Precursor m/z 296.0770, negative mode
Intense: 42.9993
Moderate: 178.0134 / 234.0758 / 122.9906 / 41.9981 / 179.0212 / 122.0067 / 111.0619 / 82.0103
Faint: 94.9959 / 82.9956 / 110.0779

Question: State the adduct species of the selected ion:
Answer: [M-H]-
Question: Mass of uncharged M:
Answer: 297.0842
Question: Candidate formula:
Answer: C12H16BNO5S
Question: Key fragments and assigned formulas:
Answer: 234.0758 C11H13BNO2S-, 179.0212 C7H6BNO2S-, 178.0134 C7H5BNO2S-, 122.9906 C6H3OS-, 122.0067 C6H4NS-, 111.0619 C5H8BO2-, 42.9993 BO2-, 41.9981 CNO-
Question: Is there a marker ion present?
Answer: 41.9981 = cyanate
Question: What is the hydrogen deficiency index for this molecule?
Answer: 6
Question: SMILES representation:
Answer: O=C(O)CC1CCC(NC(=O)Cc2cccs2)B(O)O1
Question: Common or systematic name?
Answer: Vaborbactam
Question: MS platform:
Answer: Orbitrap ID-X
Question: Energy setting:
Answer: NCE 60%
